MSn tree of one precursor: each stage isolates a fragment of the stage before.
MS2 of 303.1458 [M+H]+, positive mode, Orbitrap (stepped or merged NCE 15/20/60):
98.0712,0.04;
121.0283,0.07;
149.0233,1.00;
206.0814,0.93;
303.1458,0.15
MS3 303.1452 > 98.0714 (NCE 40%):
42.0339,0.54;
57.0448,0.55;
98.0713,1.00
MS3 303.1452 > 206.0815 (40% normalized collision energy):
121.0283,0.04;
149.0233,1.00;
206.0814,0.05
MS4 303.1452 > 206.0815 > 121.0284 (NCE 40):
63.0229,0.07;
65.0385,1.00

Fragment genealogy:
C15H19N4O3+ -(C11H11NO3)-> C4H8N3+
C15H19N4O3+ -(C4H7N3)-> C11H12NO3+ -(C4H7NO)-> C7H5O2+
- Anyone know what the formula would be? C15H18N4O3
- Structure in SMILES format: Cc1nc(C)n(C(C)CNC(=O)c2ccc3c(c2)OCO3)n1
